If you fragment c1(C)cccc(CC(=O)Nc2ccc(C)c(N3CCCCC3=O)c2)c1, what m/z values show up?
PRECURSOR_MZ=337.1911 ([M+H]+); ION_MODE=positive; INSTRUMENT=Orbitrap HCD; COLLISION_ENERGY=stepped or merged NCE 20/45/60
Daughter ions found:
-----
79.0538 / 3
82.0648 / 2
100.0754 / 2
105.0695 / 69
106.0648 / 15
161.1069 / 2
187.1228 / 3
205.1334 / 21
319.1803 / 9
337.1908 / 100
-----
